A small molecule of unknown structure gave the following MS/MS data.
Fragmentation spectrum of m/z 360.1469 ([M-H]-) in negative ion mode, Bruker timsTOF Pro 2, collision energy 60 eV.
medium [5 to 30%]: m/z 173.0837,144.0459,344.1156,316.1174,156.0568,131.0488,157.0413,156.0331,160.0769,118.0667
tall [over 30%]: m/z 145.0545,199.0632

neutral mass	361.1539
precursor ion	C20H18N5O2-
fragments	344.1156 C19H14N5O2-; 316.1174 C18H14N5O-; 199.0632 C10H7N4O-; 173.0837 C9H9N4-; 157.0413 C9H5N2O-; 156.0568 C9H6N3-; 144.0459 C9H6NO-; 131.0488 C9H7O-
formula	C20H19N5O2
rdbe	14
groups	amide, lactam, benzene ring
smiles	Cc1n[nH]c(-c2ccc(NC(=O)c3ccc4c(c3)C(C)(C)C(=O)N4)cc2)n1
